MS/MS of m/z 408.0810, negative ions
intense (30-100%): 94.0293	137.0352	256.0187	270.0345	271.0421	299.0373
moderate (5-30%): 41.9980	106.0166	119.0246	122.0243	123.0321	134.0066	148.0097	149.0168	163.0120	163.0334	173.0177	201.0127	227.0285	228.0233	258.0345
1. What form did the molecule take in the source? [M-H]-
2. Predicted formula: C21H16FN3O3S
3. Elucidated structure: c1cc(F)ccc1COc1cn(C)c(C(=O)Nc2nc3ccccc3s2)cc1=O
4. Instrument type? Orbitrap ID-X
5. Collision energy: NCE 60
